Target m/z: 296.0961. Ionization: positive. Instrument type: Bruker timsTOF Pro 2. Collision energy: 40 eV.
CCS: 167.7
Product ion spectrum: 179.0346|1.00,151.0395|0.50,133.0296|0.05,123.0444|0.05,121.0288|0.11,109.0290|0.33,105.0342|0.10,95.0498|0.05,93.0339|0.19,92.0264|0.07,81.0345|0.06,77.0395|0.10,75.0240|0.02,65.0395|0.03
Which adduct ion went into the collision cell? [M+H]+
MONOISOTOPIC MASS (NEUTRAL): 295.0878
Any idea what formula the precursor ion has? C14H18NO4S+
Peak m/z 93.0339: C6H5O+
Neutral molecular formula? C14H17NO4S
SMILES: CC1CN(C(=O)c2cccc(OCC(=O)O)c2)CCS1
